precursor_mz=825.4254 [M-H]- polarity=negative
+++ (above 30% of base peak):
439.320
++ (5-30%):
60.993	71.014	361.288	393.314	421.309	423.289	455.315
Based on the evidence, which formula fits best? C42H66O16
Proposed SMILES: C1(OC(=O)C23CCC(C)(C)C(O)C2C2=CCC4C5(C)CCC(O)C(C)(C(=O)O)C5CCC4(C)C2(C)CC3)OC(COC2OC(CO)C(O)C(O)C2O)C(O)C(O)C1O
Instrument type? Orbitrap ID-X
Collision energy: NCE 60%
